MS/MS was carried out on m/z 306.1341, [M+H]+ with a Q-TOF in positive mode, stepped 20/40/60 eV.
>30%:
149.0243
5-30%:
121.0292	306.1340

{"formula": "C16H19NO5", "smiles": "C1C(CCC(=O)O)CCCN1C(=O)c1ccc2c(c1)OCO2"}
